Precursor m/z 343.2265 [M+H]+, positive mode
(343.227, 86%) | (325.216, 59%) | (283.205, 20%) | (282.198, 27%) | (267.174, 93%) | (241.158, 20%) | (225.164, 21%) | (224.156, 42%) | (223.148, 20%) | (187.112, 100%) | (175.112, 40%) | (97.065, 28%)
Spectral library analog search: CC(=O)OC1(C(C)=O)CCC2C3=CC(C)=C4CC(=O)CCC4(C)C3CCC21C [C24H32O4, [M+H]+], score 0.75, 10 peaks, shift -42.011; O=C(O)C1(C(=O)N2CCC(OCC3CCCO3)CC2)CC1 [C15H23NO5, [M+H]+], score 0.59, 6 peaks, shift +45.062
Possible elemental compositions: C22H30O3 (-0.8 ppm), C16H31N4O2P (+2.2 ppm), C15H30N6OS (-2.8 ppm), C19H31FO4 (-4.1 ppm); 12 CHNOPSFCl formulas within 5 ppm
Candidate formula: C22H30O3
List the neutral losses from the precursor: H2O (water) to 325.216
How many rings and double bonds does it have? 8
Name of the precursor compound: megestrol
Deduced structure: CC(=O)C1(O)CCC2C3C=C(C)C4=CC(=O)CCC4(C)C3CCC21C
Which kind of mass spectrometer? Orbitrap ID-X
Collision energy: 30% (normalized)
